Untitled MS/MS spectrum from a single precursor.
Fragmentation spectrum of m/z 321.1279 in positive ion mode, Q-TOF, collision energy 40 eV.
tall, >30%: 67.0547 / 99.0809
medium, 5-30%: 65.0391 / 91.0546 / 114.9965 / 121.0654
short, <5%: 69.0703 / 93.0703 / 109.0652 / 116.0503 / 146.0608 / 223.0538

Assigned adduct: [M+H]+. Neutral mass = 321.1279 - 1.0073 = 320.1206 Da.
57 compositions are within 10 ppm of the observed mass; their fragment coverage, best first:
C16H20N2O3S +3.6 ppm, 100%
C10H21N6O2PS +6.8 ppm, 100%
C13H18F2N2O5 +7.0 ppm, 100%
Candidates C16H20N2O3S and C13H18F2N2O5 explain the spectrum equally; C16H20N2O3S is correct (+3.6 ppm, RDBE 8).
Fragments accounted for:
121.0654 C8H9O+, loss of C8H12N2O2S
114.9965 C3H3N2OS+, loss of C13H18O2
109.0652 C7H9O+, loss of C9H12N2O2S
99.0809 C6H11O+, loss of C10H10N2O2S
91.0546 C7H7+, loss of C9H14N2O3S; benzyl/tropylium
67.0547 C5H7+, loss of C11H14N2O3S
65.0391 C5H5+, loss of C11H16N2O3S
Fragments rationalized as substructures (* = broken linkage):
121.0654 *Cc1ccccc1OC
114.9965 *Cc1nnc(S*)o1
109.0652 *c1ccccc1OC
99.0809 *C1CCCC1OC
Conclusion: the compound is COc1ccccc1Cc1nnc(SC2CCCC2OC)o1, formula C16H20N2O3S.
Chiral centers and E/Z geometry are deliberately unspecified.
